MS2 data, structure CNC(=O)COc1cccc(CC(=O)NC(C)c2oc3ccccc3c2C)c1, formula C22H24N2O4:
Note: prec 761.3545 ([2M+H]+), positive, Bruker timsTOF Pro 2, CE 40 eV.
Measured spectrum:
159.081 100 C11H11O+
223.109 10 C11H15N2O3+
249.123 9 C13H17N2O3+
CCS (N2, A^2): 257.8
